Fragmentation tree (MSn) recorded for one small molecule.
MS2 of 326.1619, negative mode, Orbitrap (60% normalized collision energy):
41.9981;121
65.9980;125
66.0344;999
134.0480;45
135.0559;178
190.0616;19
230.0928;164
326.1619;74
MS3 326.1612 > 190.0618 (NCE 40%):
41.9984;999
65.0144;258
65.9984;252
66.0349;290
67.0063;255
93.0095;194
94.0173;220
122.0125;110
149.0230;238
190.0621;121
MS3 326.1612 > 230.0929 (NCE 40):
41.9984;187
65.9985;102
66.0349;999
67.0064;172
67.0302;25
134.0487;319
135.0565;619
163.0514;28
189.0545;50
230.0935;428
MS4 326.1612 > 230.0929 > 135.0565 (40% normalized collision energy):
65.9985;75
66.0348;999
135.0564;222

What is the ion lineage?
C17H20N5O2- -(C8H12N2)-> C9H8N3O2-
C17H20N5O2- -(C5H8N2)-> C12H12N3O2- -(C5H5NO)-> C7H7N2O-
- Precursor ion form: [M-H]-
- Determine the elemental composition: C17H21N5O2
- Annotated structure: Cn1cc(CC2CCN(C(=O)c3cc(=O)[nH]c(C4CC4)n3)C2)cn1
